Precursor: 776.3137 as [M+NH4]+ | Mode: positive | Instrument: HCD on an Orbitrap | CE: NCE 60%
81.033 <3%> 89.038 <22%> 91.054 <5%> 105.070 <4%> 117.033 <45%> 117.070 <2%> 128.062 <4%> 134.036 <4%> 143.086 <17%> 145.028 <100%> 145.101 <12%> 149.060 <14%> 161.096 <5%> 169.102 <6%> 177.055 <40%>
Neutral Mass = 758.2786
Formula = C38H46O16
Fragments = 177.055 C10H9O3+; 145.028 C9H5O2+; 143.086 C11H11+; 117.033 C8H5O+; 89.038 C7H5+
Class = Organic oxygen compounds > Organooxygen compounds > Carbohydrates and carbohydrate conjugates
Smiles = c1(C2CC3(C)C(CCC4C(OC(=O)C=Cc5ccc(OC6OC(CO)C(O)C(O)C6O)c(OC)c5)CC(OC(C)=O)C(OC(C)=O)C43)C(=O)O2)ccoc1
